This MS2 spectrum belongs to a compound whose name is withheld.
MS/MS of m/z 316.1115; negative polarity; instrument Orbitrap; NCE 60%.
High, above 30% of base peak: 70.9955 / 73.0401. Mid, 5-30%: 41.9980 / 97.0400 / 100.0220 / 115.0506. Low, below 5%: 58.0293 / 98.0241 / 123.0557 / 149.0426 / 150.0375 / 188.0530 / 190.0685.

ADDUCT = [M-H]-
FORMULA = C16H19N3O2S
GROUPS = amide; benzene ring; thiazole
SMILES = CC(=O)NCC(=O)NCc1sc(-c2ccccc2C)nc1C
